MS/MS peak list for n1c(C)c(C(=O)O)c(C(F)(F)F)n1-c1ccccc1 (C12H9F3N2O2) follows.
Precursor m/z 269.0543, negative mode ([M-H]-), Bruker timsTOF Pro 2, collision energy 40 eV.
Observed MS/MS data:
92.995/100
184.036/38
117.046/22
225.063/15
124.020/8
Ion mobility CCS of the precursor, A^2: 169.1
